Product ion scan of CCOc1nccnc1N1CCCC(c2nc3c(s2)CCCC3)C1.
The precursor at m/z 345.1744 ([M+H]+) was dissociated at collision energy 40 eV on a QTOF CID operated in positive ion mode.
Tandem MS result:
```
MZ 164.082; abundance 2
MZ 178.069; abundance 4
MZ 178.098; abundance 7
MZ 180.085; abundance 3
MZ 190.069; abundance 2
MZ 191.077; abundance 12
MZ 194.101; abundance 2
MZ 206.101; abundance 100
```
CCS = 181.3
